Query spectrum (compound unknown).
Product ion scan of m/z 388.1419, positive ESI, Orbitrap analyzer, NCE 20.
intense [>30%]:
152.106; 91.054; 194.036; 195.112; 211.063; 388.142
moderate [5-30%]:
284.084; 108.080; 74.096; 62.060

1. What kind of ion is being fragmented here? [M+H]+
2. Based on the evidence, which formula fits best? C20H22ClN3O3
3. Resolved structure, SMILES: c1cccc(CN(CCO)C(=O)NC2CC(=O)N(c3ccc(Cl)cc3)C2)c1
